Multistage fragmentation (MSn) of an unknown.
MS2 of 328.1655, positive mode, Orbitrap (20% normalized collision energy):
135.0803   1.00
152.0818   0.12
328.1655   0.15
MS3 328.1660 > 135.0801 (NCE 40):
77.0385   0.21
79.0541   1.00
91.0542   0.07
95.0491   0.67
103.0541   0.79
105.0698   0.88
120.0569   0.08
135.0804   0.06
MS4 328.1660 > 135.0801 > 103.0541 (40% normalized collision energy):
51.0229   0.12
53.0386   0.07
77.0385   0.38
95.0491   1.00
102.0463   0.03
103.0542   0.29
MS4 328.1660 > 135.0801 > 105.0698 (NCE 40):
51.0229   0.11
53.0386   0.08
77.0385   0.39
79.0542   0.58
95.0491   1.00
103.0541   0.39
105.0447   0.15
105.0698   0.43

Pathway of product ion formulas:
C18H22N3O3+ -(C9H11N3O2)-> C9H11O+ -(CH4O)-> C8H7+
C18H22N3O3+ -(C9H11N3O2)-> C9H11O+ -(CH2O)-> C8H9+
1. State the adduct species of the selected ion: [M+H]+
2. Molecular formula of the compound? C18H21N3O3
3. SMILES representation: CCCc1nc(-c2noc(CC(C)c3ccccc3OC)n2)co1
4. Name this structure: 5-[2-(2-methoxyphenyl)propyl]-3-(2-propyl-1,3-oxazol-4-yl)-1,2,4-oxadiazole
